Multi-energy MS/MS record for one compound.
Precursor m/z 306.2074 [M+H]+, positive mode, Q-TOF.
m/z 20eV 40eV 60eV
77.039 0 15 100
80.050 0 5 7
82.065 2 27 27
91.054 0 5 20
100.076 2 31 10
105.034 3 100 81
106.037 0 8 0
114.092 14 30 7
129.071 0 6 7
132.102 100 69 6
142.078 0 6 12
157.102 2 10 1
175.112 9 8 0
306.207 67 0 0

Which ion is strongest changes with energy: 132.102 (C6H14NO2+) at the low end, 77.039 (C6H5+) at the high end.
fragments: 157.102 C12H13+, 142.078 C11H10+, 132.102 C6H14NO2+, 114.092 C6H12NO+, 100.076 C5H10NO+, 82.065 C5H8N+, 77.039 C6H5+
formula: C18H27NO3
smiles: COC1CC(CO)N(C(=O)CCC(C)(C)c2ccccc2)C1
